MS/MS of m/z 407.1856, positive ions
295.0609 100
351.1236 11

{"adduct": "[M+H]+", "candidate_formulas": "C25H26O5 (+0.7 ppm), C18H26N6O3S (-1.0 ppm), C23H28F2O2S (+1.3 ppm), C26H27FOS (+4.1 ppm), C15H24F6N4O2 (-5.0 ppm); 68 CHNOPSFCl formulas within 5 ppm", "formula": "C25H26O5", "class": "Isoflavonoids / Isoflavans", "smiles": "CC(C)=CCc1c(O)c(CC=C(C)C)c2occ(-c3ccc(O)cc3)c(=O)c2c1O", "name": "6,8-diprenylgenistein", "instrument": "Orbitrap ID-X", "collision_energy": "NCE 30%"}
